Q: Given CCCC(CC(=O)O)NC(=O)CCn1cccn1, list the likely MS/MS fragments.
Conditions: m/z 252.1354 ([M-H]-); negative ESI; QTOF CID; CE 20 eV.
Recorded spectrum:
strong (>30%): 184.0980 130.0878 138.0678
medium (5-30%): 252.1357 67.0304 70.0303
